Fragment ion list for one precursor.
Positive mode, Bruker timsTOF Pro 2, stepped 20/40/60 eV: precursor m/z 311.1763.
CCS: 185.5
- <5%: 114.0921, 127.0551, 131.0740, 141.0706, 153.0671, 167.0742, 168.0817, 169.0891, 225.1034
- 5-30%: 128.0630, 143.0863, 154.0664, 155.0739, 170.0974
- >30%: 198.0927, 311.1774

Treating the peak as [M+H]+ leaves a neutral of 311.1763 - 1.0073 = 310.1690 Da.
A 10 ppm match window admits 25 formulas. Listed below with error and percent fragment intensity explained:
C10H24FN6O2P +2.5 ppm, 87%
C19H22N2O2 +2.9 ppm, 100%
C9H20F2N8O2 +4.2 ppm, 87%
C12H19FN8O +7.9 ppm, 90%
Fragment-based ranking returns C19H22N2O2; error = +2.9 ppm, RDBE = 10.
Fragment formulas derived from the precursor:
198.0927 C13H12NO+, loss of C6H11NO
170.0974 C12H12N+, loss of C7H11NO2
168.0817 C12H10N+, loss of C7H13NO2
155.0739 C11H9N+, loss of C8H14NO2
154.0664 C11H8N+, loss of C8H15NO2
So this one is 4-methyl-1-[5-(4-methylphenyl)pyridine-3-carbonyl]piperidin-4-ol, C19H22N2O2, with SMILES Cc1ccc(-c2cncc(C(=O)N3CCC(C)(O)CC3)c2)cc1.
